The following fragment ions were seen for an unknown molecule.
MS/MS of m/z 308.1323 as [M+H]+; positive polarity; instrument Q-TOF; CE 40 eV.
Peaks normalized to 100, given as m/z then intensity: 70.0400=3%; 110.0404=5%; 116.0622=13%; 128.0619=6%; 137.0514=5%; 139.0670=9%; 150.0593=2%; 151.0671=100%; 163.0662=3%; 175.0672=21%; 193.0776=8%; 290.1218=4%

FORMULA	C14H15F2N5O
SMILES	O=C1CCN(Cc2ncnn2CCF)c2ccc(F)cc2N1
